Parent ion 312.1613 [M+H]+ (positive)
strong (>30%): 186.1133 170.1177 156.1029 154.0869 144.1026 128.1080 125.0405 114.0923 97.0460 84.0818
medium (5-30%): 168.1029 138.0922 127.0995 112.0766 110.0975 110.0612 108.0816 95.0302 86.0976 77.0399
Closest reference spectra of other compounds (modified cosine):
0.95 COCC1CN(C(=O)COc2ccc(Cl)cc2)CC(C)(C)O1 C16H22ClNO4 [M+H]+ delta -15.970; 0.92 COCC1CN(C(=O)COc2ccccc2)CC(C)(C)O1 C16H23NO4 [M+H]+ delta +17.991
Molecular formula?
C16H22FNO4
Elemental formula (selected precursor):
C16H23FNO4+
Fragment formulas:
125.0405 C7H6FO+; 114.0923 C6H12NO+; 84.0818 C5H10N+
Substructures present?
amide; methoxy; benzene ring; morpholine; aryl fluoride
Putative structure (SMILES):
COCC1CN(C(=O)COc2ccccc2F)CC(C)(C)O1
MS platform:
Bruker timsTOF Pro 2
CE:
40 eV
Collision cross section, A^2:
173.3
